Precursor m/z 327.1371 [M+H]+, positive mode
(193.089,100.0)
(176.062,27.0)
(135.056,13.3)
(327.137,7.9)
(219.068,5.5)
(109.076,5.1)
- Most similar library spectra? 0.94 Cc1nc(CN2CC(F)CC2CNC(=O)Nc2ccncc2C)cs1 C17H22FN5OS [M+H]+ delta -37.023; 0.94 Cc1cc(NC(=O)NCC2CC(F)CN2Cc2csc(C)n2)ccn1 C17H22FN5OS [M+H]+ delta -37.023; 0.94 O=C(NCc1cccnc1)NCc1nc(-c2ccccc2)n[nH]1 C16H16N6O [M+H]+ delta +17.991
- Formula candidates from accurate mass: C14H24ClFO5 (+0.6 ppm), C16H15FN6O (+2.1 ppm), C11H21F2N4O3P (-6.5 ppm), C12H21ClF2N4O2 (-7.0 ppm), C13H19FN6OS (-8.2 ppm); 54 CHNOPSFCl formulas within 10 ppm
- Formula: C16H15FN6O
- Top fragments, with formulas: 193.089 C9H10FN4+, 176.062 C9H7FN3+, 135.056 C7H7N2O+
- Structure, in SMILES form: O=C(NCc1ccncc1)NCc1nc(-c2ccc(F)cc2)n[nH]1
- Name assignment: 3-{[3-(4-fluorophenyl)-1H-1,2,4-triazol-5-yl]methyl}-1-[(pyridin-4-yl)methyl]urea
- MS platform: Bruker timsTOF Pro 2
- CE: 20 eV
- Collision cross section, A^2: 185.2
